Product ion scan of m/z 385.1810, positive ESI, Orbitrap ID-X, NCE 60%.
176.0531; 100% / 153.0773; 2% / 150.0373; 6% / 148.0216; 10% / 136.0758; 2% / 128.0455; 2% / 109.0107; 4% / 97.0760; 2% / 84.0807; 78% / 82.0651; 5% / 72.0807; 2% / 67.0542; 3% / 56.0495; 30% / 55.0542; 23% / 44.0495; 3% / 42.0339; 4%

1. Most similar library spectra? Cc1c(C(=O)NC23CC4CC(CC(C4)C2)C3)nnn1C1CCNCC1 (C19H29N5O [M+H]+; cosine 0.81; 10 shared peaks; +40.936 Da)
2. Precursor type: [M+H]+
3. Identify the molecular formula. C19H24N6OS
4. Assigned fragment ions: 176.0531 C10H10NS+; 148.0216 C8H6NS+; 84.0807 C5H10N+; 56.0495 C3H6N+; 55.0542 C4H7+
5. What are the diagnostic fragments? 84.0807 = tetrahydropyridinium (piperidine type)
6. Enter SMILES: Cc1c(C(=O)NC(C)Cc2nc3ccccc3s2)nnn1C1CCNCC1
